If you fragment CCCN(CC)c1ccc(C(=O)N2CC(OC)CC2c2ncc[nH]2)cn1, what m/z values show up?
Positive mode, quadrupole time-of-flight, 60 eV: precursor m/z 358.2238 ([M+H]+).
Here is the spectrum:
191.1182:100[C11H15N2O+] 163.0868:18[C9H11N2O+] 149.0713:84[C8H9N2O+] 148.0994:8[C9H12N2+] 136.1120:7 134.0841:44[C8H10N2+] 121.0761:13[C7H9N2+] 121.0398:19[C6H5N2O+] 108.0805:5 108.0444:4[C6H6NO+] 106.0527:6[C6H6N2+] 94.0652:21 93.0449:33[C5H5N2+] 86.0964:25[C5H12N+] 78.0341:14[C5H4N+] 66.0344:6[C4H4N+]
CCS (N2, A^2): 195.4
